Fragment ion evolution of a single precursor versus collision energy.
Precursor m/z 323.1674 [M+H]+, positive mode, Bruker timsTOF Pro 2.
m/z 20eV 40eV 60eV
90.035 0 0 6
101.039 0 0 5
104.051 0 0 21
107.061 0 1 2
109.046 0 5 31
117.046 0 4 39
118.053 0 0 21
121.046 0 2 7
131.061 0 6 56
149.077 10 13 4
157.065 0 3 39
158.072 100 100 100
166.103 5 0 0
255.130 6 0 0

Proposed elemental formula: C19H19FN4
Identify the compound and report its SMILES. Fc1cccc(C2(CNC(c3cccnc3)c3ncc[nH]3)CC2)c1
